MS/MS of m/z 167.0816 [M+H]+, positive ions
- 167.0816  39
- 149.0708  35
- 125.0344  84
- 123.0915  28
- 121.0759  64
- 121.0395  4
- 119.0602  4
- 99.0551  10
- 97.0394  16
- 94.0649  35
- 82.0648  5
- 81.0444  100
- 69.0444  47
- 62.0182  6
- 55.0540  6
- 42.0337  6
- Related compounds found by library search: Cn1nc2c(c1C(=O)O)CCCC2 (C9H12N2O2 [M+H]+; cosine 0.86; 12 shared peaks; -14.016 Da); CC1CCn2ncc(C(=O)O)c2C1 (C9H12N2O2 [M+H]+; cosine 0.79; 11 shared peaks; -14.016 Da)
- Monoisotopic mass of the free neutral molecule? 166.0742
- Formulas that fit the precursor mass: C8H10N2O2 (+0.6 ppm)
- Neutral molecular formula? C8H10N2O2
- Detected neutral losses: H2O (water) to 149.0708, CH2O2 (formic acid (or H2O + CO)) to 121.0759
- 2D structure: C(=O)(O)c1cnn2c1CCCC2
- Instrument: Orbitrap ID-X
- CE: 45% (normalized)
